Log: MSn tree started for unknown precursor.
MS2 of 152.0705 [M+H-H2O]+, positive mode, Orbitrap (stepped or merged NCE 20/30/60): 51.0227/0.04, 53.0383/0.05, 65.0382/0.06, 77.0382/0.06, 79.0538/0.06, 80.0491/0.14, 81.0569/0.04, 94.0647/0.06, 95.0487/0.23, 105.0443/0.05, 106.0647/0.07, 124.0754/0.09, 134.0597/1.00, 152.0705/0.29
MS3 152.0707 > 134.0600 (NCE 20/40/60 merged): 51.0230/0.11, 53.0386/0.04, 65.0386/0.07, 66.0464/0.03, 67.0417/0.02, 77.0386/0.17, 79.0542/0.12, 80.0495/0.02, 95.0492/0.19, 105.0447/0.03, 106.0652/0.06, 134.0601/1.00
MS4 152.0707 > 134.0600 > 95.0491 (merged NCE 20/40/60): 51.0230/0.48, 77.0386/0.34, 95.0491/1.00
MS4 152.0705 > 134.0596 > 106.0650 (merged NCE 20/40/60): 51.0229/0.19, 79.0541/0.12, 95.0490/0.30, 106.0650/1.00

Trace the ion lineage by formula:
C8H10NO2+ -(H2O)-> C8H8NO+ -(C2HN)-> C6H7O+
C8H10NO2+ -(H2O)-> C8H8NO+ -(CO)-> C7H8N+
1. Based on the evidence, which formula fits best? C8H11NO3
2. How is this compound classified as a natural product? Alkaloids; Nicotinic acid alkaloids; Pyridine alkaloids
3. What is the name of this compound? pyridoxine
4. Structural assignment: Cc1ncc(CO)c(CO)c1O
5. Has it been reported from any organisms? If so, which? Homo sapiens, Escherichia coli
